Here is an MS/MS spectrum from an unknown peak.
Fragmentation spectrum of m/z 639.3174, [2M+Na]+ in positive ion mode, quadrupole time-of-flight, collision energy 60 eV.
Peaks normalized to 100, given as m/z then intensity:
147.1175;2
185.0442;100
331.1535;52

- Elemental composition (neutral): C18H20N4O
- Connectivity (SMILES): c1c(C(=O)NC(C)(C)c2ccc(CC)cc2)nc2ncccn12
